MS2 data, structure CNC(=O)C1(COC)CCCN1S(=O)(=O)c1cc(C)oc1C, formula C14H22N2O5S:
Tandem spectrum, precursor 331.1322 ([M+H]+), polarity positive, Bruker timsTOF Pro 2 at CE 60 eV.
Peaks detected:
82.0660	100
114.0923	93
111.0446	27
80.0503	13
85.0657	11
95.0503	10
124.0527	8
98.0617	6
86.0615	5
107.0611	4
108.0693	3
139.0764	3
